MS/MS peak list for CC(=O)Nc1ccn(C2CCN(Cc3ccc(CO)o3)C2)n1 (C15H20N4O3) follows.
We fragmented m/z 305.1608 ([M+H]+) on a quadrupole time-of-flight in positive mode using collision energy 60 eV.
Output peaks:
Medium (5–30 %): 65.0390 69.0325 70.0647 82.0413 108.0559
Strong (> 30 %): 83.0490 111.0444
CCS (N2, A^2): 168.5
